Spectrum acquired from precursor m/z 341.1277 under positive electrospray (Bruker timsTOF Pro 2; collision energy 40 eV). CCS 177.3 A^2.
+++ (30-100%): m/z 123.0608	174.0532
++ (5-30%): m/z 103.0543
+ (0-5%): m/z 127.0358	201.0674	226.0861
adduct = [M+H]+
formula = C17H16F4N2O
fragments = 123.0608 C8H8F+, 103.0543 C8H7+
rdbe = 9
smiles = O=C(CNc1ccc(C(F)(F)F)cc1)NCCc1ccc(F)cc1
